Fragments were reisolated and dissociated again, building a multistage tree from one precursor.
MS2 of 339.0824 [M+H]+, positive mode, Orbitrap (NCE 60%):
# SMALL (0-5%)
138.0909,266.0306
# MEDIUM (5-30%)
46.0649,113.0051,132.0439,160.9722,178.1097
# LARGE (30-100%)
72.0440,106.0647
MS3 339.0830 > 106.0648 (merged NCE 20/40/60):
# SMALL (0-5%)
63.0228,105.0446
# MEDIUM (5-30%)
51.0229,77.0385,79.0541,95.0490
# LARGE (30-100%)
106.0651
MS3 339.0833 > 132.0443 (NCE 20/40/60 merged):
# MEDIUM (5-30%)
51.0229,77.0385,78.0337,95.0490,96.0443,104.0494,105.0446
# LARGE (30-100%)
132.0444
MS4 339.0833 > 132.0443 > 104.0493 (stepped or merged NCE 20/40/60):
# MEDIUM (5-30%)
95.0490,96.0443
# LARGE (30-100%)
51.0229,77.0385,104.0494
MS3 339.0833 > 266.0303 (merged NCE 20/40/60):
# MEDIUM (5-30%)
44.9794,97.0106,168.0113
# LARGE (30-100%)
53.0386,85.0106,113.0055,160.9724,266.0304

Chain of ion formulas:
C15H19N2O3S2+ -(C8H11NO3S2)-> C7H8N+
C15H19N2O3S2+ -(C7H13NO2S2)-> C8H6NO+ -(CO)-> C7H6N+
C15H19N2O3S2+ -(C3H7NO)-> C12H12NO2S2+
- Provide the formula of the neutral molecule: C15H18N2O3S2
- Structure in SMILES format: s1c(C)ccc1S(=O)(=O)Nc1ccc(CC(=O)N(C)C)cc1
